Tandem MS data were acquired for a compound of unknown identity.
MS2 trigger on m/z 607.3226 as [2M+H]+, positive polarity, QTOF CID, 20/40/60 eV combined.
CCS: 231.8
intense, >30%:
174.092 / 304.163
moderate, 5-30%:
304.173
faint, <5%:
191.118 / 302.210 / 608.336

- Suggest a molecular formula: C16H21N3O3
- Translate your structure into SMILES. O=C(NCc1ccc(N2CCCC2=O)cc1)C1CC(O)CN1
